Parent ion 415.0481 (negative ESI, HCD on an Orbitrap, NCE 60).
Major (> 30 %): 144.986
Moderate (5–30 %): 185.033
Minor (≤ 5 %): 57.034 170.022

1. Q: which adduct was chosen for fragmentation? [M-H]-
2. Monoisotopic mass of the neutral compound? 416.0551
3. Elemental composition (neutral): C18H13ClF4N2O3
4. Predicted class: Benzenoids > Benzene and substituted derivatives > Trifluoromethylbenzenes
5. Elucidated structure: CC(O)(COc1ccc(Cl)c(F)c1)C(=O)Nc1ccc(C#N)c(C(F)(F)F)c1
6. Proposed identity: S-23
